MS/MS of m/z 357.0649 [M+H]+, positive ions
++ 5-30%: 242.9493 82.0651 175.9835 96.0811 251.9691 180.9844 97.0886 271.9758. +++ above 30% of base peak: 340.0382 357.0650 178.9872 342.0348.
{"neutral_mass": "356.0573", "formula": "C13H16ClF3N2O2S", "precursor_ion": "C13H17ClF3N2O2S+", "fragments": "340.0382 C13H14ClF3NO2S+, 242.9493 C7H3ClF3O2S+, 178.9872 C7H3ClF3+", "neutral_losses": "H3N (ammonia) to 340.0382", "smiles": "CC1CC(N)CCN1S(=O)(=O)c1c(Cl)cccc1C(F)(F)F", "instrument": "Bruker timsTOF Pro 2", "collision_energy": "stepped 20/40/60 eV", "ccs": "168.9"}
